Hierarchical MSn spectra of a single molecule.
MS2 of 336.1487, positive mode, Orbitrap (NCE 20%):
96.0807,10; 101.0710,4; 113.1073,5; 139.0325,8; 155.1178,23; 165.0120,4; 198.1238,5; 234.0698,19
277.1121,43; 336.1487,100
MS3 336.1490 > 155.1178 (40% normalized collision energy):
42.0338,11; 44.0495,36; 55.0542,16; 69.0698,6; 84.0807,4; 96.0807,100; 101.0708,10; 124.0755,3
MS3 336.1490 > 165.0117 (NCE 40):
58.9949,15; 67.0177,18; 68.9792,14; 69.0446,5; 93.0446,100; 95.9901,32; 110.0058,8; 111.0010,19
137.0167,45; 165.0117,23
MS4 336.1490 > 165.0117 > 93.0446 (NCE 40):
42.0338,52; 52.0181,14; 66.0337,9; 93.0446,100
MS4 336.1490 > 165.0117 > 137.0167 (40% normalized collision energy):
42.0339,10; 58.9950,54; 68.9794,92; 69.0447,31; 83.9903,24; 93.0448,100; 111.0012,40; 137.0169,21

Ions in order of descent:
C15H22N5O2S+ -(C7H7N3OS)-> C8H15N2O+
C15H22N5O2S+ -(C8H17N3O)-> C7H5N2OS+ -(C2OS)-> C5H5N2+
C15H22N5O2S+ -(C8H17N3O)-> C7H5N2OS+ -(CO)-> C6H5N2S+
How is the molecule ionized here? [M+H]+. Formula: C15H21N5O2S. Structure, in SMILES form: CNC(=O)CN1CCC(NC(=O)c2sc3nccn3c2C)CC1.
